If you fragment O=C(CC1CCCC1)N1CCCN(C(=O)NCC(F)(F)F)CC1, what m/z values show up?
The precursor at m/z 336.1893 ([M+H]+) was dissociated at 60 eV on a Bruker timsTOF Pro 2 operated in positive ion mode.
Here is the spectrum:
101.1078 100 C5H13N2+
83.0860 22 C6H11+
99.0556 18 C4H7N2O+
84.0810 15 C5H10N+
73.0763 13 C3H9N2+
127.0867 12 C6H11N2O+
99.0922 12 C5H11N2+
98.0841 5 C5H10N2+
